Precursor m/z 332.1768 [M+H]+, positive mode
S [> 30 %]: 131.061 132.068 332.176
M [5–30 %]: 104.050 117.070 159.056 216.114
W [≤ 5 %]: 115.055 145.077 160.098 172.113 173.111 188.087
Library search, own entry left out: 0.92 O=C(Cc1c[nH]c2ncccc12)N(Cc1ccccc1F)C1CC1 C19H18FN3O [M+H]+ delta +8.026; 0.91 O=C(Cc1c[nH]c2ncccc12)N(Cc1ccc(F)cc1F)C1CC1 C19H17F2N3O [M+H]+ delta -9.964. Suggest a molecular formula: C21H21N3O. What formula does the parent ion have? C21H22N3O+. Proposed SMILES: O=C(Cc1c[nH]c2ncccc12)N(C1CC1)C1CCc2ccccc21. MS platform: Bruker timsTOF Pro 2. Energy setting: 20/40/60 eV combined. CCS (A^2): 183.5.
